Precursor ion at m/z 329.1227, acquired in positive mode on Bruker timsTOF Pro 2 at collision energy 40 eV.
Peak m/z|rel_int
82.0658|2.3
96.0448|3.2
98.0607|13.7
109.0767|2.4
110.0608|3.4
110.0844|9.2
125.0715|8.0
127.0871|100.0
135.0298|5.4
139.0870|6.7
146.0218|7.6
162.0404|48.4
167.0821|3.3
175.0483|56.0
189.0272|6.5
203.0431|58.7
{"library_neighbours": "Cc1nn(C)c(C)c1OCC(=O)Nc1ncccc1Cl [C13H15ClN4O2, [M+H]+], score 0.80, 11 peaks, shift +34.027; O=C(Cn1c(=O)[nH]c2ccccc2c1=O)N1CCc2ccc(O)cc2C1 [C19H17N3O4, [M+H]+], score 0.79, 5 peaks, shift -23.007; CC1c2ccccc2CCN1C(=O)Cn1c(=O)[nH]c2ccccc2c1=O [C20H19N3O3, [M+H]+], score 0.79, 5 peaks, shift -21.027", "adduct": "[M+H]+", "neutral_mass": "328.1147", "formula": "C14H15F3N4O2", "fragments": "203.0431 C8H6F3N2O+, 175.0483 C7H6F3N2+, 127.0871 C6H11N2O+", "smiles": "Cc1nn(C)c(C)c1OCC(=O)Nc1cc(C(F)(F)F)ccn1"}
